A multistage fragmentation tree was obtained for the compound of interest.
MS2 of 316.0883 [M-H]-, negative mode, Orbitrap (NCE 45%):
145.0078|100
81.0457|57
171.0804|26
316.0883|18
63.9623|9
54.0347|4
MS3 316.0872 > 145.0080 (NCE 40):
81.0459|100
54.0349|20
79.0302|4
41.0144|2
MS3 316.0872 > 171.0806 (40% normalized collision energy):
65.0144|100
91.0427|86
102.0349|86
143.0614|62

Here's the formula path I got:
C14H14N5O2S- -(C10H9N3)-> C4H5N2O2S-
FORMULA: C14H15N5O2S
SMILES: Cc1cc(NS(=O)(=O)c2cnn(C)c2)n(-c2ccccc2)n1
